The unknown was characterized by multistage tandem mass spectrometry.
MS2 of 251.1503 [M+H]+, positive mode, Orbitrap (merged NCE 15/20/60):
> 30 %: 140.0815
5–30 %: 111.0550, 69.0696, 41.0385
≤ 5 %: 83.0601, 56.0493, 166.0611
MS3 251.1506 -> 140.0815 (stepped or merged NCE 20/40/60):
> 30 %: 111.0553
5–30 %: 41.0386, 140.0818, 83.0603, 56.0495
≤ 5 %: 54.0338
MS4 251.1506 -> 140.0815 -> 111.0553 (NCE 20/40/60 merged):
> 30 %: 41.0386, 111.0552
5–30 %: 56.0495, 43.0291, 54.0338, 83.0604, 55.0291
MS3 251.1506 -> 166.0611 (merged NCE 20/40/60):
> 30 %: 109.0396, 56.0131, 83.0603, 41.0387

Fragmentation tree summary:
C12H19N4O2+ -(C6H9NO)-> C6H10N3O+ -(CH3N)-> C5H7N2O+
C12H19N4O2+ -(C5H11N)-> C7H8N3O2+
Formula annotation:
C12H18N4O2
Identify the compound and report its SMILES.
N(Cc1nc(C2CC2)no1)C(=O)NC1CCCC1
